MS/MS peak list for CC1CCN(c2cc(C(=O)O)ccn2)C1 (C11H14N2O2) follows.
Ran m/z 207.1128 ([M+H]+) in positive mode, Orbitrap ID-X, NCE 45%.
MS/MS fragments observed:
```
    peak 41.039 I=2 = C3H5+
    peak 69.070 I=4 = C5H9+
    peak 139.050 I=5 = C6H7N2O2+
    peak 151.050 I=100 = C7H7N2O2+
    peak 205.097 I=17
    peak 207.113 I=25 = C11H15N2O2+
```
